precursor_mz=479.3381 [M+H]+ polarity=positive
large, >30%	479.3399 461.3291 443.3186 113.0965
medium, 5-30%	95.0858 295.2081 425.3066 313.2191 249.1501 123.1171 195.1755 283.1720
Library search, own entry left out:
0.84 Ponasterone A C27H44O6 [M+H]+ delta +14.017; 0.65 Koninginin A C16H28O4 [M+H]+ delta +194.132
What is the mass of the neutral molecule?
478.3294
Which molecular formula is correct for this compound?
C28H46O6
Neutral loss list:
H2O (water) to 461.3291; H4O2 (two waters) to 443.3186
What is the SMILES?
CC(C)C(C)CC(O)C(C)(O)C1CCC2(O)C3=CC(=O)C4CC(O)C(O)CC4(C)C3CCC12C
Isolated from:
Polyporus umbellatus
Which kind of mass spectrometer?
Orbitrap ID-X
CE:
20% (normalized)
